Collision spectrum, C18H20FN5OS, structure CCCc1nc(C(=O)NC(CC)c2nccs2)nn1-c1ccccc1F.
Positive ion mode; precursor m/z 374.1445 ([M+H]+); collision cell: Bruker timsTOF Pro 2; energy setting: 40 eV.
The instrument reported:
# INTENSE (over 30%)
126.038; 232.089
# MODERATE (5 to 30%)
98.007; 135.036; 249.116; 250.100
# FAINT (up to 5%)
163.031
CCS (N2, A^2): 193.2
